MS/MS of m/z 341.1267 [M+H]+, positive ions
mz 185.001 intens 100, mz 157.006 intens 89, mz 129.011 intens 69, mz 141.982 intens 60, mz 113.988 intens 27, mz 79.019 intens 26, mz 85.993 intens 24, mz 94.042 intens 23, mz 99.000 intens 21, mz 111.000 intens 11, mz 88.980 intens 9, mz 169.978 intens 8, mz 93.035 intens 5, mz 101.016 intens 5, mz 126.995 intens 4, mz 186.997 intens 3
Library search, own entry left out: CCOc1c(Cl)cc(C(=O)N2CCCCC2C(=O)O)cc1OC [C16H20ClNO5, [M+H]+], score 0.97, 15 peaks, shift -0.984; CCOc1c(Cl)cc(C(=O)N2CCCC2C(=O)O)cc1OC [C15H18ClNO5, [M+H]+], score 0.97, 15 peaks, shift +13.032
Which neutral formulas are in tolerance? C16H21ClN2O4 (+1.3 ppm), C19H20ClF3 (-3.4 ppm), C17H22ClFN2S (+5.3 ppm); 69 CHNOPSFCl formulas within 10 ppm
Determine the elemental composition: C16H21ClN2O4
Assign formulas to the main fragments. 185.001 C8H6ClO3+, 157.006 C7H6ClO2+, 129.011 C6H6ClO+
The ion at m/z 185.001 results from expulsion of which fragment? C8H16N2O
Sum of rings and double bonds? 7
Write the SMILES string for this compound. CCOc1c(Cl)cc(C(=O)N2CC(C)C(C(N)=O)C2)cc1OC
Instrument: Bruker timsTOF Pro 2
Collision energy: 60 eV
Collision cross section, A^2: 181.7
